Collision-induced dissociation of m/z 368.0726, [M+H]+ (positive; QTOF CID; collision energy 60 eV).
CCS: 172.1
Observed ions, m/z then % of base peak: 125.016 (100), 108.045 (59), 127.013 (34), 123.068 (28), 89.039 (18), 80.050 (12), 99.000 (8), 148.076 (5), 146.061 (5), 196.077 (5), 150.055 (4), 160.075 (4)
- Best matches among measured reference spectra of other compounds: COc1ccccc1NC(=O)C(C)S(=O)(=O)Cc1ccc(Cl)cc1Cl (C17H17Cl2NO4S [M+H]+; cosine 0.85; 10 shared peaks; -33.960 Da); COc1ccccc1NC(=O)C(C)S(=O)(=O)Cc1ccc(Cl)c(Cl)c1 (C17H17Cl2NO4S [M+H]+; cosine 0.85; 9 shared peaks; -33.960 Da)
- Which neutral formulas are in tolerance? C17H18ClNO4S (+2.2 ppm), C9H19F2N3O6S2 (-8.2 ppm), C15H17F4NOS2 (-9.4 ppm); 135 CHNOPSFCl formulas within 10 ppm
- Determine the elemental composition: C17H18ClNO4S
- Propose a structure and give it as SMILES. COc1ccccc1NC(=O)C(C)S(=O)(=O)Cc1cccc(Cl)c1
